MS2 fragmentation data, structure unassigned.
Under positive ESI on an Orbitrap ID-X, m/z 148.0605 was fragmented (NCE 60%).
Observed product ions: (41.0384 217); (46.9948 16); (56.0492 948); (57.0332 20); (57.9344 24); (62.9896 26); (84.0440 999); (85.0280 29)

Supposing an [M+H]+ ion, M works out to 148.0605 - 1.0073 = 147.0532 Da.
Within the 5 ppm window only C5H9NO4 is returned (error +0.4 ppm, RDBE 2).
Interpreting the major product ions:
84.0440 C4H6NO+, loss of CH4O3
56.0492 C3H6N+, loss of C2H4O4
41.0384 C3H5+, loss of C2H5NO4
Pieces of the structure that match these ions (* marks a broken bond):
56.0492 *CCC(*)N
Can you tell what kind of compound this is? Organic acids and derivatives > Carboxylic acids and derivatives > Amino acids, peptides, and analogues
Organism(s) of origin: Caenorhabditis elegans, Pisum sativum, among others
On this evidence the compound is D-glutamic acid (C5H9NO4), SMILES NC(CCC(=O)O)C(=O)O.
